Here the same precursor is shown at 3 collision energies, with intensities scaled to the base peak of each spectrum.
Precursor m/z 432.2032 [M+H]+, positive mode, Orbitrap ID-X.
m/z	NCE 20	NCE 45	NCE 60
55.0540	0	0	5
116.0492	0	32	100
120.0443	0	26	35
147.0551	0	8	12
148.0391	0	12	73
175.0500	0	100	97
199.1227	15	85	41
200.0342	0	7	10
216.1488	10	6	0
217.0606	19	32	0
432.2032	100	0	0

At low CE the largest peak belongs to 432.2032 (C24H26N5O3+); by high CE, 116.0492 (C8H6N+) is largest.
1. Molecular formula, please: C24H25N5O3
2. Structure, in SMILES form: N#Cc1ccc(CN2CCC(NC(=O)CC3NC(=O)c4ccccc4NC3=O)CC2)cc1
